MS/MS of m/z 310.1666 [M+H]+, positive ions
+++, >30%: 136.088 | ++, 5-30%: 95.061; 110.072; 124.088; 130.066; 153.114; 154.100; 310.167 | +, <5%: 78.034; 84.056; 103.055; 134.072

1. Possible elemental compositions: C17H19N5O (+1.2 ppm), C9H23N7O3S (+3.3 ppm), C16H23NO5 (+5.5 ppm), C11H21F2N5O3 (-6.2 ppm); 21 CHNOPSFCl formulas within 10 ppm
2. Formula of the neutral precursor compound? C17H19N5O
3. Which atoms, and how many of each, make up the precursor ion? C17H20N5O+
4. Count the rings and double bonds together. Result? 11
5. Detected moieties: amide; nitrile; benzene ring
6. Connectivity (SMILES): Cc1nnc2n1CC(NC(=O)CCc1ccc(C#N)cc1)CC2
7. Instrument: Bruker timsTOF Pro 2
8. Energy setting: 40 eV
9. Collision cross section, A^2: 164.8
